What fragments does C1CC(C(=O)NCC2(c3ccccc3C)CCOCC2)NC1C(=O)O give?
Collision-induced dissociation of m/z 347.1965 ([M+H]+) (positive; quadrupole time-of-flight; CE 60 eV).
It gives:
- ABUNDANT: 68.0504 105.0705 128.0628 143.0860
- LESS ABUNDANT: 77.0398 79.0550 91.0549 103.0549 114.0556 117.0707 127.0551 130.0775 131.0855 141.0706 142.0779 145.1015 156.0938
- LOW ABUNDANCE: 96.0449 97.0653 113.0715
